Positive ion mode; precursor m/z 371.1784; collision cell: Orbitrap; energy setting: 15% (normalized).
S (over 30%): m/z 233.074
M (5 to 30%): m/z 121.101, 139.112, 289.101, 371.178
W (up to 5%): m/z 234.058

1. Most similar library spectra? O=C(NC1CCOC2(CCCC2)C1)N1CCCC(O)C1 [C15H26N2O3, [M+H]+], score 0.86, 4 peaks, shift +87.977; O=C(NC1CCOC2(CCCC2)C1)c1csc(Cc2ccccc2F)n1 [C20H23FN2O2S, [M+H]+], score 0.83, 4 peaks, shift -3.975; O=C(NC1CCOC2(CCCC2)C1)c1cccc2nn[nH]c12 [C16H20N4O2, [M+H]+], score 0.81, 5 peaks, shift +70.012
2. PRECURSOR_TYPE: [M+H]+
3. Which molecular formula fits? C21H26N2O2S
4. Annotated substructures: amide, benzene ring, thiazole
5. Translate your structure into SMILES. Cc1ccc(Cc2nc(C(=O)NC3CCOC4(CCCC4)C3)cs2)cc1
